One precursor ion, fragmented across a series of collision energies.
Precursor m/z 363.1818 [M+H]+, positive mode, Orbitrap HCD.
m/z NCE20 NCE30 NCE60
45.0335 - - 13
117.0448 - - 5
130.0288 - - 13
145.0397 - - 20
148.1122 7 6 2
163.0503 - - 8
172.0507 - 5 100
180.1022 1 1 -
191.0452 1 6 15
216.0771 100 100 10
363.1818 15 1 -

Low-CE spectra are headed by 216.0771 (C11H10N3O2+); high-CE spectra are headed by 172.0507 (C9H6N3O+).
Assigned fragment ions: 216.0771 C11H10N3O2+, 172.0507 C9H6N3O+, 145.0397 C8H5N2O+, 130.0288 C8H4NO+
Best-fit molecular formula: C21H22N4O2
Which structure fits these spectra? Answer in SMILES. CCc1ccc(C2CNCCN2C(=O)c2n[nH]c(=O)c3ccccc23)cc1
